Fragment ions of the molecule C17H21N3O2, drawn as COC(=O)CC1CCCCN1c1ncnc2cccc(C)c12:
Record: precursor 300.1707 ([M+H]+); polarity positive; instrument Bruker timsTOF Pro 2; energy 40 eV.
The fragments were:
s, > 30 %: m/z 300.171	172.087	160.088	143.061	81.070
m, 5–30 %: m/z 268.146	240.150	226.134	212.119	198.103	186.102	184.088	170.072	158.072	157.064	145.076	109.066	99.081	79.055
w, ≤ 5 %: m/z 108.082
Collision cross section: 167.0
